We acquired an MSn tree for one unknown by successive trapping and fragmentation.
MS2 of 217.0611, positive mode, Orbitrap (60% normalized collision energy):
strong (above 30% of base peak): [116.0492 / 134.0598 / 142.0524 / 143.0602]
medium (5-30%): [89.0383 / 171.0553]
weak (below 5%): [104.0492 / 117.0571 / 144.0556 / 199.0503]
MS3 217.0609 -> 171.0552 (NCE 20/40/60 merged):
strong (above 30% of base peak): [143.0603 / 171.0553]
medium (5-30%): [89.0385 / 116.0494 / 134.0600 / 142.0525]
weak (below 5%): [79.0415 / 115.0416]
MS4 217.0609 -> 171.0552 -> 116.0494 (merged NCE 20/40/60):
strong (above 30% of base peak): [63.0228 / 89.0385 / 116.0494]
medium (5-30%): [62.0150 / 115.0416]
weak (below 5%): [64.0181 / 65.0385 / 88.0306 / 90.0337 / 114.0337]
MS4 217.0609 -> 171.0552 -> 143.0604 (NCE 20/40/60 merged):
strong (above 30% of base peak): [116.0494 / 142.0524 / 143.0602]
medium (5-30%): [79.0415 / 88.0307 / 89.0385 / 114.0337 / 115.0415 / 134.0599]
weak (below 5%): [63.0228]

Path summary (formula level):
C11H9N2O3+ -(CH2O2)-> C10H7N2O+ -(C2HNO)-> C8H6N+
C11H9N2O3+ -(CH2O2)-> C10H7N2O+ -(CO)-> C9H7N2+
- Ionization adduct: [M+H]+
- From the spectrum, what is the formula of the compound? C11H8N2O3
- Deduced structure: O=C(O)c1ccc(-c2cccnc2)[nH]c1=O
